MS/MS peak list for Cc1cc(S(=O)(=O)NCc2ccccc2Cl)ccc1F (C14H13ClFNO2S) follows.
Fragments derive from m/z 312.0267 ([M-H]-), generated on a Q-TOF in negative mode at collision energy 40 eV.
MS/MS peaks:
```text
63.9621 ... 23
64.9698 ... 42
109.0455 ... 999
125.0394 ... 71
173.0070 ... 826
312.0266 ... 155
```
